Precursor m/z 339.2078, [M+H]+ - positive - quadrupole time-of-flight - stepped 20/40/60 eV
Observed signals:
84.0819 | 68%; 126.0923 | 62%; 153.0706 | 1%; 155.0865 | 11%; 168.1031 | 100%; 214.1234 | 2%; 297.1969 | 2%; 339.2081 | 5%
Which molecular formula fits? C21H26N2O2
Proposed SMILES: CC(=O)N1CCCCC1CC(=O)NCCc1cccc2ccccc12
Compound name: 2-(1-acetylpiperidin-2-yl)-N-[2-(naphthalen-1-yl)ethyl]acetamide
